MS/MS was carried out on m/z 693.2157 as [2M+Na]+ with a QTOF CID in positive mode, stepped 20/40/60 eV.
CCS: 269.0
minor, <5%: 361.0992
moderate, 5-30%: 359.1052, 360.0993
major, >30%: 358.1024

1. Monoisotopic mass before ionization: 335.1126
2. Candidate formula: C16H21N3OS2
3. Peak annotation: 358.1024 C16H21N3NaOS2+
